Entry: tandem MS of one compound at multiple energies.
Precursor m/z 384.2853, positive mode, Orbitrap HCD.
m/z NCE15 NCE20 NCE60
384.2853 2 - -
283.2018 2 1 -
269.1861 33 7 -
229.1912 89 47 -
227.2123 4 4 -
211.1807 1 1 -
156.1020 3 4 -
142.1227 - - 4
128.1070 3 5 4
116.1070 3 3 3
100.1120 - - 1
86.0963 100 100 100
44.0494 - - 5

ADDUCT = [M+H]+
FORMULA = C20H37N3O4
CLASS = Organic acids and derivatives > Carboxylic acids and derivatives > Amino acids, peptides, and analogues
SMILES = CCCCC(C=O)NC(=O)C(CC(C)C)NC(=O)C(CC(C)C)NC(C)=O
NAME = Calpain inhibitor I
